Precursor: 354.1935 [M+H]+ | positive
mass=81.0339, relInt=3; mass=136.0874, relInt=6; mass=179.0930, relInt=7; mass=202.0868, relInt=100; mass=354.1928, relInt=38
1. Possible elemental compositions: C11H25ClFN9O (+2.2 ppm), C10H25FN9O2P (+2.7 ppm), C19H23N5O2 (+3.0 ppm), C24H23N3 (-8.4 ppm); 34 CHNOPSFCl formulas within 10 ppm
2. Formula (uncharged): C19H23N5O2
3. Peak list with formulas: 202.0868 C12H12NO2+, 179.0930 C8H11N4O+, 136.0874 C7H10N3+, 81.0339 C5H5O+
4. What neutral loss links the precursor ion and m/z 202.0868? C7H12N4
5. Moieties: amide; furan
6. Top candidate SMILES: Cc1cc(C(=O)NCCc2nnc3n2CCC3)c(C)n1Cc1ccco1
7. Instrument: Bruker timsTOF Pro 2
8. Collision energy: 20 eV
9. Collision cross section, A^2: 192.8
